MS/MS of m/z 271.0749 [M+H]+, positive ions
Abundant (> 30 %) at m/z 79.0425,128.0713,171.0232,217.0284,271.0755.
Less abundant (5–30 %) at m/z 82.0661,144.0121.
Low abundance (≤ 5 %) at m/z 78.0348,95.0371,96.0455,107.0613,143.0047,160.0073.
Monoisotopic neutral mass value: 270.0674
Empirical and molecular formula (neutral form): C11H14N2O4S
Deduced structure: c1cncc(S(=O)(=O)N(CC(=O)O)C2CCC2)c1
Which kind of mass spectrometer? Bruker timsTOF Pro 2
CE: stepped 20/40/60 eV
Collision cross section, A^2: 157.9
